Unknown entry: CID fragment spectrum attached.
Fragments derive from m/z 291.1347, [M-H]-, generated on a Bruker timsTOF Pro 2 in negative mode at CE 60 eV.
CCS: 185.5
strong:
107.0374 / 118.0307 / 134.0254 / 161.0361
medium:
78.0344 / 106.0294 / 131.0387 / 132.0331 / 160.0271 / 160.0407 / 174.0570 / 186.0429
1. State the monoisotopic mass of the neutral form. 292.1423
2. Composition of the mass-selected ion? C15H19N2O4-
3. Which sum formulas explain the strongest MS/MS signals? 186.0429 C10H6N2O2-; 161.0361 C8H5N2O2-; 118.0307 C7H4NO-
4. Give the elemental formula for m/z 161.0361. C8H5N2O2-
5. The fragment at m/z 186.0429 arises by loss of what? C5H13O2
6. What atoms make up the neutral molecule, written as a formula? C15H20N2O4
7. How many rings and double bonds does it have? 7
8. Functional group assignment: amide; methoxy; benzene ring
9. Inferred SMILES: COCCC(=O)Nc1ccc(OC)cc1C(=O)NC1CC1
